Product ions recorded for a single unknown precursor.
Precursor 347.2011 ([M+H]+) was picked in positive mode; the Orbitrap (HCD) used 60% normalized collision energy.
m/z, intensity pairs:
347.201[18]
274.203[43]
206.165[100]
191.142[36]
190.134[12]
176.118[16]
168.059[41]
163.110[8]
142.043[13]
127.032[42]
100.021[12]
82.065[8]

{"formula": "C17H26N6S", "smiles": "c1(C(C)(C)C)nc(C)c(C)c(N2CCN(c3nc(C)ns3)CC2)n1"}
